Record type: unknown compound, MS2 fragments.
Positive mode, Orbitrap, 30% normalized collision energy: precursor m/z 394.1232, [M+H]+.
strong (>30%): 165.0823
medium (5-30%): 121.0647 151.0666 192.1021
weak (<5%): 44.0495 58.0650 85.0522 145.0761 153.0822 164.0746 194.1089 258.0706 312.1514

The [M+H]+ assignment implies a neutral mass of 394.1232 - 1.0073 = 393.1159 Da.
Only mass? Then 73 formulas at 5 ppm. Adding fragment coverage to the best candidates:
C18H20FN3O4S +0.2 ppm, 100%
C16H14F3N7O2 -0.5 ppm, 99%
C11H20N7O7P -0.7 ppm, 99%
C13H21ClFN7O2S +2.3 ppm, 100%
C15H21F2N3O5S -2.7 ppm, 100%
Equal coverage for C18H20FN3O4S and C15H21F2N3O5S in the MS/MS; the formula we report is C18H20FN3O4S (+0.2 ppm, RDBE 10).
Given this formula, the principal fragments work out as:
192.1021 C11H14NO2+, loss of C7H7FN2O2S
165.0823 C9H10FN2+, loss of C9H11NO4S
151.0666 C8H8FN2+, loss of C10H13NO4S
121.0647 C8H9O+, loss of C10H12FN3O3S
Product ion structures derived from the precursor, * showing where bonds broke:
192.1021 *CCNC(=O)COc1cccc(C)c1
121.0647 *COc1cccc(C)c1
Candidate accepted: Cc1cccc(OCC(=O)NCCN2c3cc(F)ccc3N(C)S2(=O)=O)c1, C18H20FN3O4S.
